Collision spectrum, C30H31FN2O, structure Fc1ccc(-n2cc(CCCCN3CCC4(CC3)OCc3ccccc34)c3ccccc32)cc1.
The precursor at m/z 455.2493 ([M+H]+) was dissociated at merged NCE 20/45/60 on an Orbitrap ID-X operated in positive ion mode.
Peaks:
BIG PEAKS [>30%]: 224.087; 266.134; 455.249
MID-SIZE PEAKS [5-30%]: 70.065; 84.081; 122.040; 230.155; 264.119
